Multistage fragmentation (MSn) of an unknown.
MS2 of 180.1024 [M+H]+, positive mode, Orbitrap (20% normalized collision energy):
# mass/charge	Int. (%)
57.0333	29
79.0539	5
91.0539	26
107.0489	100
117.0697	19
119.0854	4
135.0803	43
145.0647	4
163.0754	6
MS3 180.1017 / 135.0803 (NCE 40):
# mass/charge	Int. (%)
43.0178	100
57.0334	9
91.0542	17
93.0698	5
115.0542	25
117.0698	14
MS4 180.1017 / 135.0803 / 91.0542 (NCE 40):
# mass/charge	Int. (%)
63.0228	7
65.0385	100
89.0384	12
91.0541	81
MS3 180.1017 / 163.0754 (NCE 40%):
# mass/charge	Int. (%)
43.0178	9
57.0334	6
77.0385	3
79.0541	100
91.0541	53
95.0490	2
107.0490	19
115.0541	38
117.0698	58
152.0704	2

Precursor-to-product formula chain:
C10H14NO2+, minus CH3NO gives C9H11O+, minus C2H4O gives C7H7+
C10H14NO2+, minus H3N gives C10H11O2+
Which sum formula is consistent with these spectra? C10H13NO2. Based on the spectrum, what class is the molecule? Carboxylic acids and derivatives. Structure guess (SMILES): CCC(N)(C(=O)O)c1ccccc1. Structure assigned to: 2-amino-2-phenylbutanoic acid.
